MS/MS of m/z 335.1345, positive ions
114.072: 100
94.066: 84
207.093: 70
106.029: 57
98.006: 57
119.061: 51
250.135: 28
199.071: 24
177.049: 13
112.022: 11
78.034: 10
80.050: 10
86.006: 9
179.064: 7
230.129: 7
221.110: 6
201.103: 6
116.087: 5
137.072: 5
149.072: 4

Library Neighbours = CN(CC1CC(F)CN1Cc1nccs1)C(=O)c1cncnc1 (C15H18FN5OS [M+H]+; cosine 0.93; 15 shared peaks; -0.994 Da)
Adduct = [M+H]+
Neutral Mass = 334.1264
Formula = C16H19FN4OS
Smiles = CN(CC1CC(F)CN1Cc1nccs1)C(=O)c1ccncc1
Instrument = Bruker timsTOF Pro 2
Collision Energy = 40 eV
Ccs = 174.7
